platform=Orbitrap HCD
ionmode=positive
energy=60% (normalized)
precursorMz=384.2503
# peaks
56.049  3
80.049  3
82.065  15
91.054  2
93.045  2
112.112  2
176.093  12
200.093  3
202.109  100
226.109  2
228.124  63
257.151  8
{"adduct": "[M+H]+", "neutral_mass": "383.2434", "precursor_ion": "C20H30N7O+", "fragments": "257.151 C13H17N6+, 228.124 C12H14N5+, 202.109 C10H12N5+, 200.093 C10H10N5+, 176.093 C8H10N5+, 82.065 C5H8N+, 56.049 C3H6N+", "formula": "C20H29N7O", "rdbe": "10", "groups": "amide, tertiary amine, aniline nitrogen, piperidine, piperazine, pyrazole, pyrimidine", "smiles": "Cc1nc(N2CCN(CC(=O)N3CCC(C)CC3)CC2)cc(-n2cccn2)n1"}
